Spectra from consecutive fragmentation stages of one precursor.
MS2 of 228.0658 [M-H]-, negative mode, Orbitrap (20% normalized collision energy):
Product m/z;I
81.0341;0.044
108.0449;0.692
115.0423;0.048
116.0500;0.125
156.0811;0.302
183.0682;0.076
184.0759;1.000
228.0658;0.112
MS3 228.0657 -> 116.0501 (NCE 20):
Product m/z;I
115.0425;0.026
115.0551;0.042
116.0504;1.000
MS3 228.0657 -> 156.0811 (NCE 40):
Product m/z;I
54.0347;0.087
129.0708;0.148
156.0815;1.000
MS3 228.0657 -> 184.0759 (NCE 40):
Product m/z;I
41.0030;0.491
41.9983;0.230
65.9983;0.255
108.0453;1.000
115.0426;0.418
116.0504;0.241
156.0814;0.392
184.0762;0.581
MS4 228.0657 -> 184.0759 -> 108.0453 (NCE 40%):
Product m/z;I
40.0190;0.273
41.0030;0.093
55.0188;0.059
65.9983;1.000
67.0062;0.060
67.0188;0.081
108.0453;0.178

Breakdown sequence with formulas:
C13H10NO3- -(C5H4O3)-> C8H6N-
C13H10NO3- -(C2O3)-> C11H10N-
C13H10NO3- -(CO2)-> C12H10NO- -(C6H4)-> C6H6NO-
{"formula": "C13H11NO3", "smiles": "O=C(O)c1c(-c2ccccc2)noc1C1CC1"}
